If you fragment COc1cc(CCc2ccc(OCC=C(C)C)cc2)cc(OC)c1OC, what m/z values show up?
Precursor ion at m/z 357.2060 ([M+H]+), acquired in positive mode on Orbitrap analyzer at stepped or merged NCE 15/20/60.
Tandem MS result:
+++, 30-100%: m/z 121.065 [C8H9O+], 195.102 [C11H15O3+], 289.144 [C17H21O4+]
++, 5-30%: m/z 69.070 [C5H9+], 91.054 [C7H7+], 93.070 [C7H9+], 95.049 [C6H7O+], 103.054 [C8H7+], 107.049 [C7H7O+], 165.055 [C9H9O3+], 167.070 [C9H11O3+], 180.078 [C10H12O3+]
+, 0-5%: m/z 133.028 [C8H5O2+], 133.065 [C9H9O+], 151.075 [C9H11O2+], 164.083 [C10H12O2+], 301.144 [C18H21O4+], 357.207 [C22H29O4+]
